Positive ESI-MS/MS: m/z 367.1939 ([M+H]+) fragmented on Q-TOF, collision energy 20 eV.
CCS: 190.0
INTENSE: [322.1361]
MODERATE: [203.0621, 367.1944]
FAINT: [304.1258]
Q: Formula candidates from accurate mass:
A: C11H24F2N10S (-2.2 ppm), C21H23FN4O (+2.8 ppm), C13H27F5N4S (-2.8 ppm), C21H31FS2 (+4.1 ppm), C18H29F3O2S (+7.1 ppm); 52 CHNOPSFCl formulas within 10 ppm
Q: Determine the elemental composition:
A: C21H23FN4O
Q: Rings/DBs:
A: 12
Q: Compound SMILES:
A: c1cccc(C(CNC(=O)c2cc(F)cc3nc(C)c(C)nc23)N(C)C)c1
